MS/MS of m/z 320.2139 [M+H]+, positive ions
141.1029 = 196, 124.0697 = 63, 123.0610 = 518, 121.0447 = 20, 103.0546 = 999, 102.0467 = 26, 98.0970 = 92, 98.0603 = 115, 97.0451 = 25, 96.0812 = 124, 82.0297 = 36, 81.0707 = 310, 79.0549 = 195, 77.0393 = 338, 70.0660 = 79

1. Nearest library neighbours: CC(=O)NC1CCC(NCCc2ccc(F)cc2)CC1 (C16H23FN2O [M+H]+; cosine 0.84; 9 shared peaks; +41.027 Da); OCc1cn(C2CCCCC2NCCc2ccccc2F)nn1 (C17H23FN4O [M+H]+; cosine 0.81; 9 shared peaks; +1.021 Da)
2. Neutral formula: C18H26FN3O
3. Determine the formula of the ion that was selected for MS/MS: C18H27FN3O+
4. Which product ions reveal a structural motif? 70.0660 = pyrrolinium (proline/pyrrolidine immonium)
5. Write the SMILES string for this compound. O=C(NCCC1CCCN1)N(CCc1ccc(F)cc1)C1CC1
6. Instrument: Bruker timsTOF Pro 2
7. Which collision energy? 60 eV
8. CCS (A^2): 168.5
